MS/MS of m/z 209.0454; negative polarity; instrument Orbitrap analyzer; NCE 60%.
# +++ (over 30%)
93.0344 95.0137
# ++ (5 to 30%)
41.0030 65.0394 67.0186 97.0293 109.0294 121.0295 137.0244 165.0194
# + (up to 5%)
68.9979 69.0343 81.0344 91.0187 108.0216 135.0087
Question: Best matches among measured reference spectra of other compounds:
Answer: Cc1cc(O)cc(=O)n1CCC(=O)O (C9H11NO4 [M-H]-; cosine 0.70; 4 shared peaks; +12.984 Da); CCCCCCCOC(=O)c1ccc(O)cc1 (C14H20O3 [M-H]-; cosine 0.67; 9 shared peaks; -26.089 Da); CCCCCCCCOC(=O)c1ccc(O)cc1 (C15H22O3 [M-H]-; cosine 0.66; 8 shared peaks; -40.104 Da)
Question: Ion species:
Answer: [M-H]-
Question: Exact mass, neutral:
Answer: 210.0528
Question: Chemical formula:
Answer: C10H10O5
Question: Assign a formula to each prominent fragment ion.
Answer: 165.0194 C8H5O4-; 137.0244 C7H5O3-; 121.0295 C7H5O2-; 93.0344 C6H5O-; 65.0394 C5H5-
Question: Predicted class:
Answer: Benzene and substituted derivatives / Benzoic acids and derivatives
Question: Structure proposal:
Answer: CC1OC(=O)c2c(O)cc(O)cc2C1O
